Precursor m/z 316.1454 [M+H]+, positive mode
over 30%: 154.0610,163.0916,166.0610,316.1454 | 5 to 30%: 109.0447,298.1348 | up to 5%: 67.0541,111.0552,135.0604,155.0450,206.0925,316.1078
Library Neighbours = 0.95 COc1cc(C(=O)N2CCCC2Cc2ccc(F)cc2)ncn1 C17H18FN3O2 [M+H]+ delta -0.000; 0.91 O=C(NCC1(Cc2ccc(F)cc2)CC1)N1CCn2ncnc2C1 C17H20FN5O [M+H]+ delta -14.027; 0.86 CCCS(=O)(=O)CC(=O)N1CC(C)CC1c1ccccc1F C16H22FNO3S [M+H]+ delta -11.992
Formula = C17H18FN3O2
Neutral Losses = H2O (water) to 298.1348
Smiles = COc1nccc(C(=O)N2CCCC2Cc2cccc(F)c2)n1
Instrument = Orbitrap ID-X
Collision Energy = 20% (normalized)
